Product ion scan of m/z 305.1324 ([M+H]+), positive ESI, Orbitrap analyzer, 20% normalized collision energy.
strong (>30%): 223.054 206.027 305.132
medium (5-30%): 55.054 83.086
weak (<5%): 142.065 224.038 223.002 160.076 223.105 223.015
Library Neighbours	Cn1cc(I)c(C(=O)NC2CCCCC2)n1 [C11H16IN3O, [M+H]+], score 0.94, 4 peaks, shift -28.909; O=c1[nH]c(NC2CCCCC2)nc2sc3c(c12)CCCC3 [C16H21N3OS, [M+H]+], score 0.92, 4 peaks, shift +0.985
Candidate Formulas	C24H16 (-0.3 ppm), C8H22ClFN6OS (+0.9 ppm), C16H20N2O2S (+1.9 ppm), C13H19ClF2N4 (-5.0 ppm); 22 CHNOPSFCl formulas within 5 ppm
Formula	C16H20N2O2S
Fragments	223.054 C10H11N2O2S+, 206.027 C10H8NO2S+, 142.065 C10H8N+, 83.086 C6H11+, 55.054 C4H7+
Rdbe	8
Smiles	Cc1ccc2cccc(S(=O)(=O)NC(C)C3CCC3)c2n1
